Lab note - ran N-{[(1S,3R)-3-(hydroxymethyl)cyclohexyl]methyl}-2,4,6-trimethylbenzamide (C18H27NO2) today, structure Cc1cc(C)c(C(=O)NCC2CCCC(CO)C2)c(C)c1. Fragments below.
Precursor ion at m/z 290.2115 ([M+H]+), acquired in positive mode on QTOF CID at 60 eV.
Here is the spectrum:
65.039 0.034 "C5H5+", 67.055 0.077 "C5H7+", 77.039 0.300 "C6H5+", 79.055 0.284 "C6H7+", 81.070 0.079 "C6H9+"
91.055 0.890 "C7H7+", 93.070 0.104 "C7H9+", 103.054 0.268 "C8H7+", 104.062 0.218 "C8H8+", 105.070 0.325 "C8H9+"
115.055 0.105 "C9H7+", 117.070 0.223 "C9H9+", 119.086 1.000 "C9H11+", 121.101 0.103 "C9H13+", 147.081 0.125 "C10H11O+"
Collision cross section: 175.0
